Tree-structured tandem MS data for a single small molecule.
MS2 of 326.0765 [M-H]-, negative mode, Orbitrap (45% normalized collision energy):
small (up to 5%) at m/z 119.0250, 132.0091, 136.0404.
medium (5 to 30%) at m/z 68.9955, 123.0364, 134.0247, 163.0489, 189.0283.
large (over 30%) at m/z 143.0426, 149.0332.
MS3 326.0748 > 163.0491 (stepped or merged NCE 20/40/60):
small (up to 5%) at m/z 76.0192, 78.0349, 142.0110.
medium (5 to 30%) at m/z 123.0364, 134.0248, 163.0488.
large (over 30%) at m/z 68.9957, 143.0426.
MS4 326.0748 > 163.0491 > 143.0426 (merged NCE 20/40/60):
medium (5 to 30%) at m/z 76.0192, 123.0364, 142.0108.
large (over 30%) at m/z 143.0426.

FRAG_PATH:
C14H11F3N3O3- -(C8H5NO3)-> C6H6F3N2- -(FH)-> C6H5F2N2-
Formula	C14H12F3N3O3
Smiles	Cc1cc(C(F)(F)F)nn1CC(=O)Nc1ccc2c(c1)OCO2
